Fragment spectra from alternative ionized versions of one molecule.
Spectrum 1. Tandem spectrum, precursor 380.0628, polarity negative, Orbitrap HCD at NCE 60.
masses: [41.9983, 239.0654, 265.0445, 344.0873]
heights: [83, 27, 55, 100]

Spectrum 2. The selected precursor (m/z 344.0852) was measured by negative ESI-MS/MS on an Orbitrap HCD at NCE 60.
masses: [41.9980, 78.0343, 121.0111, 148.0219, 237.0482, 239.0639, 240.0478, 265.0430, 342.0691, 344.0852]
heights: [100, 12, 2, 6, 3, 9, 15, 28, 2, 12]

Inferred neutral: 345.0934 from 380.0628 as [M+Cl]-; 345.0925 from 344.0852 as [M-H]-
- Formula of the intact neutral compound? C20H15N3OS
- Main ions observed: from the [M-H]- precursor, 265.0430 C15H9N2OS-, 239.0639 C14H11N2S-, 148.0219 C8H6NS-, 78.0343 C5H4N-, 41.9980 CNO-
- Can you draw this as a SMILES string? Cc1ccc2nc(-c3ccc(NC(=O)c4cccnc4)cc3)sc2c1
